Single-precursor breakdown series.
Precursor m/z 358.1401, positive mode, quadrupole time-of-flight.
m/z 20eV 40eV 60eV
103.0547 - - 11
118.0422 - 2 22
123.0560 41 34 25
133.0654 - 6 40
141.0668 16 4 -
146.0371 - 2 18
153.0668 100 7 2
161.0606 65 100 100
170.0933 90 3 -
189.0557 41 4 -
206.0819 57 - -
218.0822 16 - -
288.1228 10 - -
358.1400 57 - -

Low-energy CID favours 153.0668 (C7H9N2O2+), whereas high-energy CID favours 161.0606 (C10H9O2+).
1. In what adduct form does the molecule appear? [M+H]+
2. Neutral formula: C18H19N3O5
3. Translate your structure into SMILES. COc1ccc2c(CC(=O)NC3(c4ncon4)CCOCC3)coc2c1
4. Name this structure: 2-(6-methoxy-1-benzofuran-3-yl)-N-[4-(1,2,4-oxadiazol-3-yl)oxan-4-yl]acetamide
